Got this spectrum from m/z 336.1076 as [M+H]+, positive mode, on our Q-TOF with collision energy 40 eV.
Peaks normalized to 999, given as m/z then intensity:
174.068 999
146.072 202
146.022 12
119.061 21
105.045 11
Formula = C15H12F3N5O
Smiles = c1nc2c(cc1C(=O)Nc1cc(C(F)(F)F)ccn1)c(C)nn2C
Name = 1,3-dimethyl-N-[4-(trifluoromethyl)pyridin-2-yl]-1H-pyrazolo[3,4-b]pyridine-5-carboxamide
